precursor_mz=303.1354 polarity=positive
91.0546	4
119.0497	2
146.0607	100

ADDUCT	[M+H]+
CANDIDATE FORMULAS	C9H15F5N6 (+1.0 ppm), C11H24FO6P (-4.4 ppm), C16H18N2O4 (+4.9 ppm), C11H18F4N2O3 (+9.2 ppm); 39 CHNOPSFCl formulas within 10 ppm
FORMULA	C16H18N2O4
DIAGNOSTIC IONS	91.0546 = benzyl/tropylium
GROUPS	carboxylic acid, amide, lactam, benzene ring, pyrrolidine
SMILES	O=C(O)CC1CCCN1C(=O)CN1Cc2ccccc2C1=O
INSTRUMENT	Bruker timsTOF Pro 2
COLLISION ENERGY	40 eV
